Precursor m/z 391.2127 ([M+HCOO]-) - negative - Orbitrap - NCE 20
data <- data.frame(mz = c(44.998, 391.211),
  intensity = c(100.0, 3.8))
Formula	C21H30O4
Precursor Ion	C22H31O6-
Class	Hydroxysteroids
Np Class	Terpenoids > Steroids
Groups	ketone; alcohol; steroid-type tetracycle
Smiles	C1(O)CC2(C)C(C(=O)CO)CCC2C2CCC3=CC(=O)CCC3(C)C12
Name	Corticosterone
Main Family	Hominidae
